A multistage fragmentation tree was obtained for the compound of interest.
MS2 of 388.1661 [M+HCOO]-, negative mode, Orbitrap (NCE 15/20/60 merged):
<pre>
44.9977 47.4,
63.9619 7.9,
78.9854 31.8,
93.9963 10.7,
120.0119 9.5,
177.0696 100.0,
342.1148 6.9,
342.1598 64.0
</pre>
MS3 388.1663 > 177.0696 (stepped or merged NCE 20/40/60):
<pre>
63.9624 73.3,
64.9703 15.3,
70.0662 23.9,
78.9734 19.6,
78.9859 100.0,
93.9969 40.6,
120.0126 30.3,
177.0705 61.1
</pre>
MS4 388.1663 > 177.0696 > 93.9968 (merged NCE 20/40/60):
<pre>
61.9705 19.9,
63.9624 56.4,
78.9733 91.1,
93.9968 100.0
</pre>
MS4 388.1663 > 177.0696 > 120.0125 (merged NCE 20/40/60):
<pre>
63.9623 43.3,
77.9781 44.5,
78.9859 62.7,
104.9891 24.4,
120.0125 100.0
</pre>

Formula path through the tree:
C15H26N5O5S- -(C9H13N3O3)-> C6H13N2O2S- -(C5H9N)-> CH4NO2S-
C15H26N5O5S- -(C9H13N3O3)-> C6H13N2O2S- -(C3H7N)-> C3H6NO2S-
Question: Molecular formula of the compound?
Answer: C14H25N5O3S
Question: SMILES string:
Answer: CCn1nc(C)c(NC(=O)N2CCCN(S(C)(=O)=O)CC2)c1C
